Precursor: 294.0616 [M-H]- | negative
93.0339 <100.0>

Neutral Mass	295.0678
Candidate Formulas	C9H9F4N5O2 (-1.2 ppm), C14H14FNO3S (+3.5 ppm), C11H12F3NO5 (+7.2 ppm), C17H13NO2S (+7.4 ppm), C10H18Cl2F3NO (-9.8 ppm); 45 CHNOPSFCl formulas within 10 ppm
Formula	C14H14FNO3S
Rdbe	8
Smiles	O=S(=O)(NCCOc1ccccc1)c1cccc(F)c1
Name	3-fluoro-N-(2-phenoxyethyl)benzene-1-sulfonamide
Instrument	Bruker timsTOF Pro 2
Collision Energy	60 eV
Ccs	175.6
